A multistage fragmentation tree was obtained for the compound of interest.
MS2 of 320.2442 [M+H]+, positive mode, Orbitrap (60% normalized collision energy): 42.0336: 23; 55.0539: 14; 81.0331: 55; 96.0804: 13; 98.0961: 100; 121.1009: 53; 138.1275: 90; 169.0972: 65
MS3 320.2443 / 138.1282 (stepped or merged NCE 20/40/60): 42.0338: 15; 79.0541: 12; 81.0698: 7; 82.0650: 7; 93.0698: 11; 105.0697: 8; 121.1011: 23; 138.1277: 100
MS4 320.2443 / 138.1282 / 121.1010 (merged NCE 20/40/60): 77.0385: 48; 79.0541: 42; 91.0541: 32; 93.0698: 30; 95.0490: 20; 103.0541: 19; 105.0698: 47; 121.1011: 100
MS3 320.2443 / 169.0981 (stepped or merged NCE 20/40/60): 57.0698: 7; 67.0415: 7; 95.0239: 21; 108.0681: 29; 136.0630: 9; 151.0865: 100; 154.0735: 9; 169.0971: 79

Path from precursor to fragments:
C17H30N5O+, minus C8H14N4O gives C9H16N+, minus H3N gives C9H13+
What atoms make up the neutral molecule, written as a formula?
C17H29N5O
In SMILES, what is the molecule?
CC1(C)CC(=NNC(=O)c2cc(C(C)(C)C)[nH]n2)CC(C)(C)N1
